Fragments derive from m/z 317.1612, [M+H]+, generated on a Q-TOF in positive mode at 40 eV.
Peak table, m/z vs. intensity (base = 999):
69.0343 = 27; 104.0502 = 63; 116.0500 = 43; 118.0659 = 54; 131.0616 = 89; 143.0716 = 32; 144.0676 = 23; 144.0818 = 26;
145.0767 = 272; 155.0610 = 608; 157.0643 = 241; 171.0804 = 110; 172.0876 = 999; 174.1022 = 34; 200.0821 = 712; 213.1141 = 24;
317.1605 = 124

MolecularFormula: C16H20N4O3
Write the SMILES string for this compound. CN(C(=O)c1cccc(Nc2cnn(C)c2)c1)C1COCC1O
Compound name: N-[(3R,4S)-4-hydroxyoxolan-3-yl]-N-methyl-3-[(1-methyl-1H-pyrazol-4-yl)amino]benzamide
